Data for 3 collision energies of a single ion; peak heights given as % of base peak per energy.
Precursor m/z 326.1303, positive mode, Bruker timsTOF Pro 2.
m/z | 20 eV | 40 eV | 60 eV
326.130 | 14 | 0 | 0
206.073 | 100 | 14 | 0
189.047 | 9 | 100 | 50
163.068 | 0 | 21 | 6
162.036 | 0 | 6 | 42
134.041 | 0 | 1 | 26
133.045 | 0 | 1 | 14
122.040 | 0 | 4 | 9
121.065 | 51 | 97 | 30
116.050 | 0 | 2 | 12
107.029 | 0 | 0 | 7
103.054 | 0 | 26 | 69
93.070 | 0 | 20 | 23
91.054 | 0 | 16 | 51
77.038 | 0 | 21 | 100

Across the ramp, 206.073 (C10H9FN3O+) is the base peak at the low end and 77.038 (C6H5+) at the high end.
adduct	[M+H]+
formula	C18H16FN3O2
smiles	c1[nH]nc(-c2ccccc2F)c1C(=O)NC(C)c1cccc(O)c1
